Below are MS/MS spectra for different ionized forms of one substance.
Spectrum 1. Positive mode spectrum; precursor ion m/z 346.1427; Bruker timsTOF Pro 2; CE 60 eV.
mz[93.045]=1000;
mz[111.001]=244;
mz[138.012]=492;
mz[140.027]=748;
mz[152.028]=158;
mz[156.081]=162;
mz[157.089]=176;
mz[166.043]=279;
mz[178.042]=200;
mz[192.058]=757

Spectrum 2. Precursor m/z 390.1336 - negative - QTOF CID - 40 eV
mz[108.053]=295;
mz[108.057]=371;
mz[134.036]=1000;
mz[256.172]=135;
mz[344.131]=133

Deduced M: 345.1354 from 346.1427 as [M+H]+, 345.1354 from 390.1336 as [M+HCOO]-.
Formula	C17H20ClN5O
Fragments	from the [M+HCOO]- precursor, 344.131 C17H19ClN5O-; 134.036 C6H4N3O-; 108.057 C5H6N3-
Smiles	C1C(CNC(=O)NCc2cnccn2)CCN1c1ccc(Cl)cc1
